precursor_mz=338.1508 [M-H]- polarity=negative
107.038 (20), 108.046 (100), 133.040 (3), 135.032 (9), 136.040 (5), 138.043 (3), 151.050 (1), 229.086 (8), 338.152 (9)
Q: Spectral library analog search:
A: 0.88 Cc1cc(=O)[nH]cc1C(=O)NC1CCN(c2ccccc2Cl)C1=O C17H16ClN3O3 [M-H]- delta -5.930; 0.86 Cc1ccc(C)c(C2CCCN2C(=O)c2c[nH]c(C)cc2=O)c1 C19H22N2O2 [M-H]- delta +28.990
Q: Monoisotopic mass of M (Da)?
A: 339.1583
Q: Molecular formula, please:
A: C19H21N3O3
Q: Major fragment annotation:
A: 135.032 C7H5NO2-; 108.046 C6H6NO-; 107.038 C6H5NO-
Q: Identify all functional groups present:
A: amide, lactam, benzene ring, pyridine
Q: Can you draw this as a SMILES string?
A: Cc1nc(O)ccc1C(=O)NC1CCCN(Cc2ccccc2)C1=O
Q: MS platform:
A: Bruker timsTOF Pro 2
Q: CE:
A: 40 eV
Q: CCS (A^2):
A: 193.7
